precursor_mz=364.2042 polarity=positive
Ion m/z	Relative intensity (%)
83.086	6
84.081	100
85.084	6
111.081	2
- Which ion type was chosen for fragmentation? [M+H]+
- Candidate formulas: C18H31ClFNO3 (-2.0 ppm), C11H25N9O5 (-2.6 ppm), C19H26FN3O3 (+3.0 ppm), C13H27FN7O2P (+5.9 ppm); 42 CHNOPSFCl formulas within 10 ppm
- Which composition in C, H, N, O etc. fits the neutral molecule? C19H26FN3O3
- Groups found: amide, pyridine, piperidine, aryl fluoride
- Deduced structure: O=C(CC1CCCC1)NCC(=O)N1CCCC(Oc2ncccc2F)C1
- MS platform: Bruker timsTOF Pro 2
- Energy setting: 60 eV
- Collision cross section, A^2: 181.7
